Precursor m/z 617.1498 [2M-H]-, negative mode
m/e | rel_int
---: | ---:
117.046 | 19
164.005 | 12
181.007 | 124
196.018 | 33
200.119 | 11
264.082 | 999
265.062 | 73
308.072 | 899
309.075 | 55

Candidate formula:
C13H15N3O4S
Report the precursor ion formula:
C26H29N6O8S2-
Resolved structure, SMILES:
Cc1ncc(S(=O)(=O)N2CC(C)C(C(=O)O)C2)cc1C#N
Instrument:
Bruker timsTOF Pro 2
Which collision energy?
20/40/60 eV combined
Collision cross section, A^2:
224.7
